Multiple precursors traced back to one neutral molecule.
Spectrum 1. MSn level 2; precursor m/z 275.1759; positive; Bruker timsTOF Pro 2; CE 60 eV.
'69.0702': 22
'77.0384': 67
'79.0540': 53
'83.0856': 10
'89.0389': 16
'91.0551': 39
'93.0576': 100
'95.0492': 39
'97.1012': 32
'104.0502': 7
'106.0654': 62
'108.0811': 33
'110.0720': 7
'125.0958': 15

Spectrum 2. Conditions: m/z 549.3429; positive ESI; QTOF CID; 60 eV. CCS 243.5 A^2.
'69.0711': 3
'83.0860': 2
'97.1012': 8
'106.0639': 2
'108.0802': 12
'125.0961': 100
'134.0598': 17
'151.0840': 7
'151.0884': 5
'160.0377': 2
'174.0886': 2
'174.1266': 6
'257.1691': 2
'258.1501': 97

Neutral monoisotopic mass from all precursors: 274.1686 from 275.1759 as [M+H]+; 274.1678 from 549.3429 as [2M+H]+.
State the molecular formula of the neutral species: C16H22N2O2. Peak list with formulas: from the [2M+H]+ precursor, 258.1501 C16H20NO2+, 134.0598 C8H8NO+, 125.0961 C8H13O+, 108.0802 C7H10N+, 97.1012 C7H13+. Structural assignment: Cc1ccc(C(N)=O)cc1NC(=O)C1C(C)(C)C1(C)C. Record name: 4-methyl-3-(2,2,3,3-tetramethylcyclopropaneamido)benzamide.
